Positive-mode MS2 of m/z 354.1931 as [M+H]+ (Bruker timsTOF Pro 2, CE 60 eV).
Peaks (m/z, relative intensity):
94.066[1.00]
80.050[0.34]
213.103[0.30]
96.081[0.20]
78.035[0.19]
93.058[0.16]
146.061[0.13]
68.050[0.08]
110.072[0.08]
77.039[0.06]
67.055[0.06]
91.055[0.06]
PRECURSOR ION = C19H24N5O2+
FRAGMENTS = 213.103 C13H13N2O+; 146.061 C9H8NO+; 96.081 C6H10N+; 94.066 C6H8N+; 93.058 C6H7N+; 80.050 C5H6N+; 78.035 C5H4N+; 68.050 C4H6N+
FORMULA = C19H23N5O2
GROUPS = methoxy; tertiary amine; nitrile; benzene ring; pyrrolidine
SMILES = C1C(OC)CC(c2nnc3n2CCC3)N1CCOc1ccccc1C#N
